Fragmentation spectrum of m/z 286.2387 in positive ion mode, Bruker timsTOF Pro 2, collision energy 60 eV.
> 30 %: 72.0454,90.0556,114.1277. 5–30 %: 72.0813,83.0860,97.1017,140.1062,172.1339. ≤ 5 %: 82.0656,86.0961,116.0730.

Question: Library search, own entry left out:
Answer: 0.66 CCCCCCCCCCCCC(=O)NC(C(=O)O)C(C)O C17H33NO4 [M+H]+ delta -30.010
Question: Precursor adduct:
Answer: [M+H]+
Question: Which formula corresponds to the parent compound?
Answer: C16H31NO3
Question: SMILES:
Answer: CC(C)CC(CO)N(C)C(=O)COC1CCCC(C)C1
